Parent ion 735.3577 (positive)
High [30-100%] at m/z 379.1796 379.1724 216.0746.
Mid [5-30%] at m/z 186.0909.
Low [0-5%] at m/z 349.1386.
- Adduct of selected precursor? [2M+Na]+
- Write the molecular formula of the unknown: C19H24N4O3
- Which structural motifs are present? urea, benzene ring, pyrazole
- Structure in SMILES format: CC1COc2ccccc2CN1C(=O)Nc1cnn(CC2CCCO2)c1
- Instrument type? Bruker timsTOF Pro 2
- Energy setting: 60 eV
- Collision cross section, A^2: 253.9
